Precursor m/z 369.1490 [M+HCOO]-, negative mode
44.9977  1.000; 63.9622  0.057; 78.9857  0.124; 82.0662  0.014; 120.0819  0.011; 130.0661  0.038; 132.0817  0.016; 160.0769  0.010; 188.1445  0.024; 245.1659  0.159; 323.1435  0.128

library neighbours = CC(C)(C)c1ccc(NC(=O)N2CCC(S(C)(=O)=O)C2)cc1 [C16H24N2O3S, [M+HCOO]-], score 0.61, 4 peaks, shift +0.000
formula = C16H24N2O3S
fragments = 323.1435 C16H23N2O3S-; 245.1659 C15H21N2O-; 78.9857 CH3O2S-
neutral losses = CH2O2 (formic acid from the adduct) to 323.1435
smiles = C1CCC(NC(=O)CN(c2cccc(C)c2C)S(C)(=O)=O)C1
instrument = Orbitrap ID-X, MSn scans merged into one pseudo-MS2
collision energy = merged NCE 15/20/40/60
